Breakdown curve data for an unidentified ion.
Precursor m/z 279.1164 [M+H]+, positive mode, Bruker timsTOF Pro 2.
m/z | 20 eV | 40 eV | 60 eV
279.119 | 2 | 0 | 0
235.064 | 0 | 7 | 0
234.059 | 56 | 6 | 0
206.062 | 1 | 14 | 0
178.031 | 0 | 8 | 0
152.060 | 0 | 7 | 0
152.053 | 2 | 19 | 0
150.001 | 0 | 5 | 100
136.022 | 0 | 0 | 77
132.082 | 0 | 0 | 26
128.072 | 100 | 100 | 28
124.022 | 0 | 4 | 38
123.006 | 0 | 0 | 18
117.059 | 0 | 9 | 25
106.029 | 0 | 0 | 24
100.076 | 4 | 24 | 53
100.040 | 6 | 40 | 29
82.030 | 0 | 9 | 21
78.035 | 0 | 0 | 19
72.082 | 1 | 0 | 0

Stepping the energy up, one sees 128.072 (C6H10NO2+) lose its lead to 150.001 (C7H4NOS+).
{"fragments": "234.059 C12H12NO2S+, 206.062 C11H12NOS+, 152.053 C8H10NS+, 150.001 C7H4NOS+, 136.022 C7H6NS+, 132.082 C9H10N+, 128.072 C6H10NO2+, 124.022 C6H6NS+", "formula": "C14H18N2O2S", "smiles": "CCNC(=O)CCC(=O)N1CCSc2ccccc21", "name": "4-(3,4-dihydro-2H-1,4-benzothiazin-4-yl)-N-ethyl-4-oxobutanamide"}
